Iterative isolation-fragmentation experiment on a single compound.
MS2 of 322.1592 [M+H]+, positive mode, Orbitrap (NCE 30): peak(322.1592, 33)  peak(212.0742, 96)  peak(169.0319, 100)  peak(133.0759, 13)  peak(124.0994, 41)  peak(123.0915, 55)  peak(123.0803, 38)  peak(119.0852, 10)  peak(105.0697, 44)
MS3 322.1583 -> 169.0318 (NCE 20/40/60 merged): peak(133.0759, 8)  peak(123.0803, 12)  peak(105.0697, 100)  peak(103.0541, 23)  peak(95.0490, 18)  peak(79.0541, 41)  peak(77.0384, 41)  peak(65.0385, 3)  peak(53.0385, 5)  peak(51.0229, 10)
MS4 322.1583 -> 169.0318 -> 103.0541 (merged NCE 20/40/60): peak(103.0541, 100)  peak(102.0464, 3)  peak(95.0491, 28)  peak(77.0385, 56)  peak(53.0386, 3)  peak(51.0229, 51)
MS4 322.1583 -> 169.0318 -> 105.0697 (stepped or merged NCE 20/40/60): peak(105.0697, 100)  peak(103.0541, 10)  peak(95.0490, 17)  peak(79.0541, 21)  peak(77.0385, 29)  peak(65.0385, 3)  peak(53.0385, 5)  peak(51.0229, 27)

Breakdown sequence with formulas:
C16H24N3O2S+ -(C8H15N3)-> C8H9O2S+ -(H2O2S)-> C8H7+
C16H24N3O2S+ -(C8H15N3)-> C8H9O2S+ -(O2S)-> C8H9+
Q: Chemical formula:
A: C16H23N3O2S
Q: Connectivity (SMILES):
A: Cc1ccc(C)c(S(=O)(=O)N(C)Cc2c(C)nn(C)c2C)c1
Q: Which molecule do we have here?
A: N,2,5-trimethyl-N-[(1,3,5-trimethyl-1H-pyrazol-4-yl)methyl]benzenesulfonamide
